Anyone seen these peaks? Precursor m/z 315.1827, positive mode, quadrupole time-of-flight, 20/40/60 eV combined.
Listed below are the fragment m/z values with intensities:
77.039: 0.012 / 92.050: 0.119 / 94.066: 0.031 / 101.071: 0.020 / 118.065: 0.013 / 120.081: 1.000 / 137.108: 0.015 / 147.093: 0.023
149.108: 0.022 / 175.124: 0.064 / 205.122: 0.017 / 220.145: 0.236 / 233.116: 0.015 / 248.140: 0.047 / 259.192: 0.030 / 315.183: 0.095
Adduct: [M+H]+
Precursor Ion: C17H23N4O2+
Formula: C17H22N4O2
Groups: tertiary amine, pyridine
Smiles: Cc1ccnc(C(C)N2CC(OCc3nc(C4CC4)no3)C2)c1
